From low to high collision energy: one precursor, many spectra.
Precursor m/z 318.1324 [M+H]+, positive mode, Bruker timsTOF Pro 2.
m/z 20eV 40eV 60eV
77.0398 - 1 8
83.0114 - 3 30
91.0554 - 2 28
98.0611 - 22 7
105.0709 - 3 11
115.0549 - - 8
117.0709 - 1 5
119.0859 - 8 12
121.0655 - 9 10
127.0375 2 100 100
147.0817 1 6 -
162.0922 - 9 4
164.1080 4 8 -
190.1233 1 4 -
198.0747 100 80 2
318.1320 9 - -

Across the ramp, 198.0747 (C7H11F3NO2+) is the base peak at the low end and 127.0375 (C4H6F3O+) at the high end.
fragments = 198.0747 C7H11F3NO2+, 127.0375 C4H6F3O+, 119.0859 C9H11+, 98.0611 C5H8NO+, 91.0554 C4H8FO+, 83.0114 C2H2F3+
formula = C15H18F3NO3
smiles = c12ccc(C)cc1CN(C(=O)C(C)OCC(F)(F)F)CCO2
name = 1-(7-methyl-2,3,4,5-tetrahydro-1,4-benzoxazepin-4-yl)-2-(2,2,2-trifluoroethoxy)propan-1-one
